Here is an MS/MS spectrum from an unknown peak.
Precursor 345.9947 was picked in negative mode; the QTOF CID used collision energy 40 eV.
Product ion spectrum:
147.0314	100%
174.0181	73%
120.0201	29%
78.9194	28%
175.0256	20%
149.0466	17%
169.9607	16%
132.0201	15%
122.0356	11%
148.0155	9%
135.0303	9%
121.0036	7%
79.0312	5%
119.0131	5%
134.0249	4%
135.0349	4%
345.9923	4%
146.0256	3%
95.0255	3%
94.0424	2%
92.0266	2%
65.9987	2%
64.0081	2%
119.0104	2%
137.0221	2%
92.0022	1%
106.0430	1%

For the [M-H]- case the neutral comes to 345.9947 + 1.0073 = 347.0020 Da.
Allowing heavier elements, C13H10BrN5O2 fits at +0.5 ppm (RDBE 11).
The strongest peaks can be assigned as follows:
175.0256 C7H3N4O2-, loss of C6H6BrN
174.0181 C7H2N4O2-, loss of C6H7BrN
147.0314 C6H3N4O-, loss of C7H6BrNO
120.0201 C5H2N3O-, loss of C8H7BrN2O
78.9194 Br-, loss of C13H9N5O2; bromide
Fragment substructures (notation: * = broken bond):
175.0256 *C(=O)Cn1[nH]cc2c(=O)ncnc1-2
147.0314 *Cn1[nH]cc2c(=O)ncnc1-2
Note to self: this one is c1cc(NC(=O)Cn2[nH]cc3c(=O)ncnc2-3)ccc1Br, C13H10BrN5O2.
